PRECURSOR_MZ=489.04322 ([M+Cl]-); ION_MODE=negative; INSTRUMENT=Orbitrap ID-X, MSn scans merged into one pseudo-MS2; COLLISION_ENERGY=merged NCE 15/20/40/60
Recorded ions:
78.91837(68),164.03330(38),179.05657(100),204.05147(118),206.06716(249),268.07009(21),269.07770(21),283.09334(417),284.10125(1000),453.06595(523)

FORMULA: C20H19BrN6O2
SMILES: Cn1c(=O)c2c(nc(NCc3cccnc3)n2Cc2cccc(Br)c2)n(C)c1=O
NAME: 7-[(3-bromophenyl)methyl]-1,3-dimethyl-8-(3-pyridinylmethylamino)purine-2,6-dione
